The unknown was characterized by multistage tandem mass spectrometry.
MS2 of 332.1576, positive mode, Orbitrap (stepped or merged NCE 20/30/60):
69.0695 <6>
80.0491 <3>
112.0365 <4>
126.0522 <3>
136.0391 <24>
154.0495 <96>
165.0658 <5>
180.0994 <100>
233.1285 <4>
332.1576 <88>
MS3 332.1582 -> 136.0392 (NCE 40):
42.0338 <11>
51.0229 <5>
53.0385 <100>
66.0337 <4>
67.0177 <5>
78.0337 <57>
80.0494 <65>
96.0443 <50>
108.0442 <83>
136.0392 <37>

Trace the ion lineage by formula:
C15H21F3N3O2+ -(C8H15F3N2)-> C7H6NO2+
- Identify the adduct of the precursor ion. [M+H]+
- Identify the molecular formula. C15H20F3N3O2
- Proposed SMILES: Cn1cccc(C(=O)NCC2CCN(CC(F)(F)F)CC2)c1=O
